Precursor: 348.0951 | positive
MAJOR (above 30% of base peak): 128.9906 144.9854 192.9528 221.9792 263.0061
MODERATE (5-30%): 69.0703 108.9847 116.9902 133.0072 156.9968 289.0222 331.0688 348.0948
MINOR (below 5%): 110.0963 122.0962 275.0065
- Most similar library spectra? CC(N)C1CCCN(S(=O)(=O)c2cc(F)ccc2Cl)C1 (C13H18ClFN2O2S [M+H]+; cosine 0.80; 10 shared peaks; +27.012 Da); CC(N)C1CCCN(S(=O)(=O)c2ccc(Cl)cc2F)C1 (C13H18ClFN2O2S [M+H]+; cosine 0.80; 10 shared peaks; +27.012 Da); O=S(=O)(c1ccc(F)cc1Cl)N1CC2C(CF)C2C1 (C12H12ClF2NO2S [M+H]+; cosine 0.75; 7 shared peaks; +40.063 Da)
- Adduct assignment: [M+NH4]+
- Formula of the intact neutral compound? C14H16ClFN2O2S
- Degrees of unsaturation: 7
- What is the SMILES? c1(Cl)cc(F)ccc1S(=O)(=O)N(CCC#N)C(C)C1CC1
- Instrument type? Bruker timsTOF Pro 2
- CE: stepped 20/40/60 eV
- Collision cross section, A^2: 172.8
